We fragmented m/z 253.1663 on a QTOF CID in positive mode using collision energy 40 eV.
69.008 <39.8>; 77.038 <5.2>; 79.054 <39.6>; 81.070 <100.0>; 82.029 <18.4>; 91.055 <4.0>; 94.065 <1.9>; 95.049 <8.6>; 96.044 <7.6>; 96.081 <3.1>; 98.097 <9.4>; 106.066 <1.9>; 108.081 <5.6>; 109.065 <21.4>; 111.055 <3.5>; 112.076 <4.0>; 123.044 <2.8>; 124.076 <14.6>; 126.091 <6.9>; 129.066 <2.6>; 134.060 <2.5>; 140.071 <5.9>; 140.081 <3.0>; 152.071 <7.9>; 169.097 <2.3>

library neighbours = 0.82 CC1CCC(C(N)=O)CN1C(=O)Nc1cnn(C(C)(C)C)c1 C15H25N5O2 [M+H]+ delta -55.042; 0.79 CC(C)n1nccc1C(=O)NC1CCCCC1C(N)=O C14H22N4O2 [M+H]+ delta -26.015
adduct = [M+H]+
formula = C12H20N4O2
smiles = CC(C)c1noc(N2CC(C(N)=O)CCC2C)n1
